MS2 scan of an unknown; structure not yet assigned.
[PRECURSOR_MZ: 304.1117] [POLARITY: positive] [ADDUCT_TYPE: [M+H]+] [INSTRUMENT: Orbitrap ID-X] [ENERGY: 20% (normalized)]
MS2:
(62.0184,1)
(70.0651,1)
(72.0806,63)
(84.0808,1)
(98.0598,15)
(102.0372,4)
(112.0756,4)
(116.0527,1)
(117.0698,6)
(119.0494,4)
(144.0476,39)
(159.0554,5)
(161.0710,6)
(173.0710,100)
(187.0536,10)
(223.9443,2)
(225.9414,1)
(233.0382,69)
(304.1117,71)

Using [M+H]+, the arithmetic 304.1117 - 1.0073 gives 303.1044 Da for M.
At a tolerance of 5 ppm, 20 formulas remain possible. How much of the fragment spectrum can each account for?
C7H19ClFN7OS 0.0 ppm, 99%
C15H17N3O2S +0.9 ppm, 99%
C10H12F3N7O -3.7 ppm, 65%
Fragment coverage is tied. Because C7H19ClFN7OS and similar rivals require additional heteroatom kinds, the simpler C15H17N3O2S is chosen (+0.9 ppm; RDBE 9).
Candidate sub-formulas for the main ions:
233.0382 C11H9N2O2S+, loss of pyrrolidine (C4H9N)
161.0710 C9H9N2O+, loss of C6H9NOS
159.0554 C9H7N2O+, loss of C6H11NOS
144.0476 C6H10NOS+, loss of C9H8N2O
112.0756 C6H10NO+, loss of C9H8N2OS
102.0372 C4H8NS+, loss of C11H10N2O2
98.0598 C5H8NO+, loss of C10H10N2OS
72.0806 C4H10N+, loss of C11H8N2O2S
Annotation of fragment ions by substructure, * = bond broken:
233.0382 *C(=O)CSc1nnc(-c2cccc(C)c2)o1
161.0710 *c1nnc(-c2cccc(C)c2)o1
159.0554 *c1nnc(-c2cccc(C)c2)o1
144.0476 *SCC(=O)N1CCCC1
Candidate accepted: Cc1cccc(-c2nnc(SCC(=O)N3CCCC3)o2)c1, C15H17N3O2S.
